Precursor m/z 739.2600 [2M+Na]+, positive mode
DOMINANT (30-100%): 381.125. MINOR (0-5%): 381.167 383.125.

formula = C19H22N2O3S
precursor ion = C38H44N4NaO6S2+
rdbe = 10
instrument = Bruker timsTOF Pro 2
collision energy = 60 eV
ccs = 257.4
